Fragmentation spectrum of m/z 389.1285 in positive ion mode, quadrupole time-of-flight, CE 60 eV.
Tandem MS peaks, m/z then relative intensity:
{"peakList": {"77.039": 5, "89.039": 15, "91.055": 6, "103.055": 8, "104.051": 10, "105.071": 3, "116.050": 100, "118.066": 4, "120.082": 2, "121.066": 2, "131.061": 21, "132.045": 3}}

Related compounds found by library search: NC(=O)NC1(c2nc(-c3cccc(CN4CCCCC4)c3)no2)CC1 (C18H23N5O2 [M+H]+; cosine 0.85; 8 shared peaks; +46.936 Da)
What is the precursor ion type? [M+H]+
What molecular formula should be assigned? C18H20N4O4S
Top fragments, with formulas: 131.061 C8H7N2+; 116.050 C8H6N+; 89.039 C7H5+
Deduced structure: COc1ccc(CCNC(=O)NCc2ccc(C#N)cc2)cc1S(N)(=O)=O
